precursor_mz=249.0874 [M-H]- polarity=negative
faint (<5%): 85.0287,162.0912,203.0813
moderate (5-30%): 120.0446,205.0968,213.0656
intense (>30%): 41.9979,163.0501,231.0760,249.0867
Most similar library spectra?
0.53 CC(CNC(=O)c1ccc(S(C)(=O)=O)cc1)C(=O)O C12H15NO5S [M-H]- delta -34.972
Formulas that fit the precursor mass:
C7H14F4N2O3 (+2.5 ppm), C12H14N2O4 (-2.7 ppm), C12H20ClFS (-4.6 ppm); 7 CHNOPSFCl formulas within 5 ppm
Neutral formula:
C12H14N2O4
Identify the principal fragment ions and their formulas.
231.0760 C12H11N2O3-, 213.0656 C12H9N2O2-, 205.0968 C11H13N2O2-, 203.0813 C11H11N2O2-, 163.0501 C8H7N2O2-, 120.0446 C7H6NO-, 85.0287 C4H5O2-, 41.9979 CNO-
Which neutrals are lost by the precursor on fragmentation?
H2O (water) to 231.0760; H4O2 (two waters) to 213.0656; CO2 (carbon dioxide) to 205.0968; CH2O2 (formic acid (or H2O + CO)) to 203.0813
How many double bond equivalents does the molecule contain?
7
Structure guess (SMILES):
NC(=O)c1cccc(C(=O)NCCCC(=O)O)c1
Instrument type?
Orbitrap ID-X
Which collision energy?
NCE 30
